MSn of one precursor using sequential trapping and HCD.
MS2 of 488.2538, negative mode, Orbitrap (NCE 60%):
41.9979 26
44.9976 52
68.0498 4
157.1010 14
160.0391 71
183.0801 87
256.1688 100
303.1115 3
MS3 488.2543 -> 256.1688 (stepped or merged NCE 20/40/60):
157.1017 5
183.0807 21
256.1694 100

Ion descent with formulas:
C29H34N3O4- -(C12H12N2O3)-> C17H22NO-
Question: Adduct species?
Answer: [M+HCOO]-
Question: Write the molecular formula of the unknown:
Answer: C28H33N3O2
Question: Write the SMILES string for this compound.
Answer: c12ccccc1C(C(=O)NCCc1c[nH]c3ccccc13)C1(CCCC1)N(CCCC)C2=O
Question: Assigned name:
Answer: EiM08-30567
